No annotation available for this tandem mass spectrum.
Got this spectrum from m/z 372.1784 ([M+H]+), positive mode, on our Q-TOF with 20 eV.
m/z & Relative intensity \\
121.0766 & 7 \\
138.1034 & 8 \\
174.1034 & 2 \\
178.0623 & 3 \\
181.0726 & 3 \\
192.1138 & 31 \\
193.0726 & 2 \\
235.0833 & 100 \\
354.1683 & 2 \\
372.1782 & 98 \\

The [M+H]+ assignment implies a neutral mass of 372.1784 - 1.0073 = 371.1711 Da.
Considering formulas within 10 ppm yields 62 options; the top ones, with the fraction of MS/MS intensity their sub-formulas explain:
C14H30NO8P +0.6 ppm, 100%
C17H21N7O3 +1.4 ppm, 100%
C14H22FN7O4 -1.6 ppm, 100%
C13H26FN3O8 +2.0 ppm, 100%
C16H25N3O7 +5.0 ppm, 100%
Fragment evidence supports C17H21N7O3 and C16H25N3O7 equally; accepted formula C17H21N7O3 at +1.4 ppm with RDBE 11.
Fragment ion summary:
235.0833 C10H11N4O3+, loss of C7H11N3
192.1138 C10H14N3O+, loss of C7H8N4O2
178.0623 C8H8N3O2+, loss of C9H14N4O
138.1034 C7H12N3+, loss of C10H10N4O3
121.0766 C7H9N2+, loss of C10H13N5O3
Fragments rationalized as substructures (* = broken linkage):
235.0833 *C(=O)CCn1cnc2c1c(=O)n(C)c(=O)n2C
192.1138 *CCC(=O)N1CCCC1c1ccn[nH]1
138.1034 *N1CCCC1c1ccn[nH]1
121.0766 *CCCC(*)c1ccn[nH]1
Our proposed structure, Cn1c(=O)c2c(ncn2CCC(=O)N2CCCC2c2ccn[nH]2)n(C)c1=O, matches the formula C17H21N7O3.
